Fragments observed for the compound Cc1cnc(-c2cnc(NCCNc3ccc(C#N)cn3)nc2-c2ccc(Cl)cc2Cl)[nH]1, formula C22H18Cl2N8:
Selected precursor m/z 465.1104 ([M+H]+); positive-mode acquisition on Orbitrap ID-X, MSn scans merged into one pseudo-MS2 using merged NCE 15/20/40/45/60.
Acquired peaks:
strong, over 30% at m/z 146.0712 [C8H8N3+].
medium, 5 to 30% at m/z 119.0603 [C7H7N2+]	269.0593 [C14H10ClN4+]	283.0753 [C15H12ClN4+]	284.0706 [C14H11ClN5+]	310.0864	465.1105 [C22H19Cl2N8+].
weak, up to 5% at m/z 103.0291 [C6H3N2+]	120.0556 [C6H6N3+]	121.0396	242.0484	257.0594.
